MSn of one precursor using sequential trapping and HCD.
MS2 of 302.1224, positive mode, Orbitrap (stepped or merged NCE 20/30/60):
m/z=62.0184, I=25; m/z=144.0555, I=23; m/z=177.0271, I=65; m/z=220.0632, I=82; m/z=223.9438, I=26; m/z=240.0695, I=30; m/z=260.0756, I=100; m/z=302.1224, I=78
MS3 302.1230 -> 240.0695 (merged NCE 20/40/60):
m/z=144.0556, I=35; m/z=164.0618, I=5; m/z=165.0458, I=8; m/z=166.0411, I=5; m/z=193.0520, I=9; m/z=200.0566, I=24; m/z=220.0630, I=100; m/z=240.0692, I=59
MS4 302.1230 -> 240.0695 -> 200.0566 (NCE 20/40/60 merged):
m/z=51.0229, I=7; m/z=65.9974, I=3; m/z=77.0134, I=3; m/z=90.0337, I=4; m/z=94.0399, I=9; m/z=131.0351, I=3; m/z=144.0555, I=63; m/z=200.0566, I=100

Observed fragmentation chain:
C12H15F3N5O+ -(C3H7F)-> C9H8F2N5O+ -(F2H2)-> C9H6N5O+
Adduct	[M+H]+
Formula	C12H14F3N5O
Smiles	Cc1[nH]nc(C(F)(F)F)c1C(=O)Nc1cnn(C(C)C)c1
